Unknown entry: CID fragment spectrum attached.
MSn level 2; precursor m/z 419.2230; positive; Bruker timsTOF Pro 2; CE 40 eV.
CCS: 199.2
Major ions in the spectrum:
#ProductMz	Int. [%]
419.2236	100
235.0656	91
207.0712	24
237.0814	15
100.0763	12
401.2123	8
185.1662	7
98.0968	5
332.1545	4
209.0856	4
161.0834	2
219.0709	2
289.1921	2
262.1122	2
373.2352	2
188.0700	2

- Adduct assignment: [M+H]+
- Which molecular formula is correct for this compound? C20H30N6O2S
- Annotated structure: CSc1nc2nc(C)c(CC(=O)N3CCCC(CN4CCOCC4)C3)c(C)n2n1
